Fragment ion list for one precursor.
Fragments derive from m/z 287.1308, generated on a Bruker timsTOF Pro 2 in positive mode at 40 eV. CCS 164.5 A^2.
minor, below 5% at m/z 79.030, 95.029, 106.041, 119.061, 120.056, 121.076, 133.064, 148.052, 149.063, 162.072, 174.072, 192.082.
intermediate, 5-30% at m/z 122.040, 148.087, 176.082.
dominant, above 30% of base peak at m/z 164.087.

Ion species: [M+H]+
What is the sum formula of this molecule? C15H15FN4O
Name: 1-(2-fluorophenyl)-3-[(pyrazin-2-yl)amino]piperidin-2-one
Q: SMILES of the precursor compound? C1CCC(Nc2cnccn2)C(=O)N1c1ccccc1F
